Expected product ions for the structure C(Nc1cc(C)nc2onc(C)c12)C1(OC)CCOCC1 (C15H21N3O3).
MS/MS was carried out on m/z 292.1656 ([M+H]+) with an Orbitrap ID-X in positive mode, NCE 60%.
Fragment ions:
(55.054 27) <C4H7+>;
(67.054 39) <C5H7+>;
(94.065 22) <C6H8N+>;
(108.044 36) <C6H6NO+>;
(120.044 61);
(135.055 79) <C7H7N2O+>;
(137.070 23);
(147.055 20) <C8H7N2O+>;
(149.071 25) <C8H9N2O+>;
(161.071 25) <C9H9N2O+>;
(162.066 81) <C8H8N3O+>;
(176.082 38) <C9H10N3O+>;
(188.082 29) <C10H10N3O+>;
(200.082 74) <C11H10N3O+>;
(202.097 36) <C11H12N3O+>;
(214.097 100) <C12H12N3O+>
